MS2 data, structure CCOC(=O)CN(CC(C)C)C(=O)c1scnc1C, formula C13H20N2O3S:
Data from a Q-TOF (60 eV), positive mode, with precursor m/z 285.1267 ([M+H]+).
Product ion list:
-----
70.995   618
73.011   275
98.006   491
99.014   109
100.022   1000
113.030   84
126.001   822
155.027   86
-----
CCS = 168.8
